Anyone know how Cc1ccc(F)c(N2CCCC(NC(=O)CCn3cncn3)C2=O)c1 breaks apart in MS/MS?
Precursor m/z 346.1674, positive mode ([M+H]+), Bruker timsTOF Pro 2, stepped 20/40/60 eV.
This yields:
strong (>30%): 124.0511 138.0721 178.1034 277.1353 346.1679
medium (5-30%): 70.0401 109.0453 136.0564 206.0977 223.1245 259.1249 328.1567
weak (<5%): 70.0652 91.0545 176.0877 205.1145 235.1250
